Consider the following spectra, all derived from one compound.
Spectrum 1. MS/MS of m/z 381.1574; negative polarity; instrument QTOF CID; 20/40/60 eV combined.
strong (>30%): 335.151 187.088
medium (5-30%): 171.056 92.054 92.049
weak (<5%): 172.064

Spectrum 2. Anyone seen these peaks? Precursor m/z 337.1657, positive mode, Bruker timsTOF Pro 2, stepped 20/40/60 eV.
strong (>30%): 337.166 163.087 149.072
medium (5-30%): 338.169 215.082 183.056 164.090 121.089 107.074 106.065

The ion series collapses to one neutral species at 336.1592 from 381.1574 as [M+HCOO]-, 336.1584 from 337.1657 as [M+H]+.
formula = C19H20N4O2
fragments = from the [M+HCOO]- precursor, 335.151 C19H19N4O2-, 187.088 C11H11N2O-, 171.056 C10H7N2O-, 92.049 C6H6N-
smiles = c1(CNC(=O)NCc2ccc(C)nc2)cc(OC)nc2ccccc12
name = 3-[(2-methoxyquinolin-4-yl)methyl]-1-[(6-methylpyridin-3-yl)methyl]urea
